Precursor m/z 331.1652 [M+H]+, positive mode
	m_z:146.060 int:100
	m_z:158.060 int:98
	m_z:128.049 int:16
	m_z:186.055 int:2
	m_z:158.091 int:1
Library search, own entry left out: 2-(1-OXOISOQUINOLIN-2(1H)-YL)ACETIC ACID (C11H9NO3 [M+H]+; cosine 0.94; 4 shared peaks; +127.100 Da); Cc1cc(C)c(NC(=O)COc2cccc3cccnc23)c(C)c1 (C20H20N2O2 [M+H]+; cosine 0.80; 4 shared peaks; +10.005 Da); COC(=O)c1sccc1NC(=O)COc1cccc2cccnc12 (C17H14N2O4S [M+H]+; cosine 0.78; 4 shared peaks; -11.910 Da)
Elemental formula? C18H22N2O4
In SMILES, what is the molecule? CCC(CC)(NC(=O)Cn1ccc2ccccc2c1=O)C(=O)OC
Which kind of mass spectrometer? Orbitrap ID-X
CE: 60% (normalized)
